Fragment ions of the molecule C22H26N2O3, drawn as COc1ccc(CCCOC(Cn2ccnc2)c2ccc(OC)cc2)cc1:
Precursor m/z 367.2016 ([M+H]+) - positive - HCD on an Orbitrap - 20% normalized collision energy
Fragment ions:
strong (>30%): 69.0444 [C3H5N2+] 121.0645 [C8H9O+] 149.0959 [C10H13O+] 367.2020 [C22H27N2O3+]
medium (5-30%): 135.0802 [C9H11O+] 165.0909 [C10H13O2+]
